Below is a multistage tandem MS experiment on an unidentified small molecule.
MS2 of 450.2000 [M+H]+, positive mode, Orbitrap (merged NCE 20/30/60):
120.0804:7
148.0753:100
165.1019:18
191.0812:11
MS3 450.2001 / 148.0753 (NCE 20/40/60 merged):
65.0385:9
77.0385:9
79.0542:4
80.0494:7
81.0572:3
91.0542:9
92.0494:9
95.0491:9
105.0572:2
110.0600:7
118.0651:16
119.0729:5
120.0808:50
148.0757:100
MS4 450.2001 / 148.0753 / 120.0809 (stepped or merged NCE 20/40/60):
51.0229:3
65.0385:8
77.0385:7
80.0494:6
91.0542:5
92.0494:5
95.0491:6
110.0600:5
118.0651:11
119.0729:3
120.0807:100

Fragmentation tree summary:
C23H27F3N3O3+, minus C14H17F3N2O2 gives C9H10NO+, minus CO gives C8H10N+
State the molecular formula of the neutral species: C23H26F3N3O3
Assigned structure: O=C(NCc1cc2c([nH]c1=O)CCC2)NC(c1cccc(C(F)(F)F)c1)C1CCOCC1
